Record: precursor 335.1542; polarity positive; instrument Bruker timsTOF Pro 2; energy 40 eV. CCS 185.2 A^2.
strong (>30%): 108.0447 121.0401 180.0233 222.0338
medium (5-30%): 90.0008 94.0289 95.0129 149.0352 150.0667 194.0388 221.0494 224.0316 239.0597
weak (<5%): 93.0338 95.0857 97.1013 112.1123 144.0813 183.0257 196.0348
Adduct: [M+H]+
Neutral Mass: 334.1463
Precursor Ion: C16H23N4O2S+
Fragments: 222.0338 C9H8N3O2S+; 221.0494 C9H9N4OS+; 194.0388 C8H8N3OS+; 180.0233 C7H6N3OS+; 150.0667 C7H8N3O+
Formula: C16H22N4O2S
Name: N-cycloheptyl-2-{[5-(furan-2-yl)-4-methyl-4H-1,2,4-triazol-3-yl]sulfanyl}acetamide
Smiles: Cn1c(SCC(=O)NC2CCCCCC2)nnc1-c1ccco1
